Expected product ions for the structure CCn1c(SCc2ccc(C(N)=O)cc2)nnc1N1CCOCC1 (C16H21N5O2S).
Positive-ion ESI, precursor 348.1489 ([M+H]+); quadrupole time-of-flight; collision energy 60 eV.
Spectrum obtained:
# high (over 30%)
106.066 [C7H8N+]
# mid (5 to 30%)
169.055 [C6H9N4S+]; 157.057; 156.060; 134.060 [C8H8NO+]; 129.024; 128.029 [C4H6N3S+]; 77.039 [C6H5+]
# low (up to 5%)
185.050 [C6H9N4OS+]; 155.040 [C5H7N4S+]; 143.039 [C4H7N4S+]; 129.036; 127.009; 110.072; 101.005; 90.047 [C7H6+]; 86.060 [C4H8NO+]; 79.054 [C6H7+]
Collision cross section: 173.4
